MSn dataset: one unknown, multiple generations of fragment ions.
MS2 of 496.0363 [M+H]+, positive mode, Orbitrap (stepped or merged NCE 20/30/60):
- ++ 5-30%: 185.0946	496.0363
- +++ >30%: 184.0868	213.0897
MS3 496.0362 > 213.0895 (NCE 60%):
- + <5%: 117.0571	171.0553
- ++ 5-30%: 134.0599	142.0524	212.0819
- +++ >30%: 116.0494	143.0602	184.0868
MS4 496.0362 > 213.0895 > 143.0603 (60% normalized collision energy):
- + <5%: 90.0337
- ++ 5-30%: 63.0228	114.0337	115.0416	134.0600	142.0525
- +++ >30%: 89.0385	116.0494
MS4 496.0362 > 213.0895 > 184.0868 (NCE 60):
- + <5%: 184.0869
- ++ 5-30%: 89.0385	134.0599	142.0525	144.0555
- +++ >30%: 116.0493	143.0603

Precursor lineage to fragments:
C16H11F9N3O3S+ -(C4F9O2S)-> C12H11N3O+ -(C3H4NO)-> C9H7N2+
C16H11F9N3O3S+ -(C4F9O2S)-> C12H11N3O+ -(CHO)-> C11H10N3+
Top-ranked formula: C16H10F9N3O3S
Translate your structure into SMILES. Cc1nnc2n1-c1ccccc1C(OS(=O)(=O)C(F)(F)C(F)(F)C(F)(F)C(F)(F)F)=CC2
